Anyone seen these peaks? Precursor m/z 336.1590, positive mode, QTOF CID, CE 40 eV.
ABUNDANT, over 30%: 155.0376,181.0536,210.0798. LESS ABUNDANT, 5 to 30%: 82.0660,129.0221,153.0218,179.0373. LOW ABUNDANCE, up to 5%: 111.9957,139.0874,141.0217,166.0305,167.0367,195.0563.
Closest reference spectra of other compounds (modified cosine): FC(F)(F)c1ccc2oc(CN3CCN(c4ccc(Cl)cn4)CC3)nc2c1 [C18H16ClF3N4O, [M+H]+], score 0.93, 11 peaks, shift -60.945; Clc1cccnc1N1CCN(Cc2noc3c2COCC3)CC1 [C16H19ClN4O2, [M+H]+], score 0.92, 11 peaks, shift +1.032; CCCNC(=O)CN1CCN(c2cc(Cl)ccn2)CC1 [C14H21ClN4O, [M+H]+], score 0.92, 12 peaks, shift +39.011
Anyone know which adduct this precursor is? [M+H]+
Which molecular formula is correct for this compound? C16H22ClN5O
What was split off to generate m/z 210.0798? C6H10N2O
What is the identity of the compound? 3-[4-(4-chloropyridin-2-yl)piperazin-1-yl]-N-(2-cyanoethyl)-N-methylpropanamide
Connectivity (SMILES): CN(CCC#N)C(=O)CCN1CCN(c2cc(Cl)ccn2)CC1
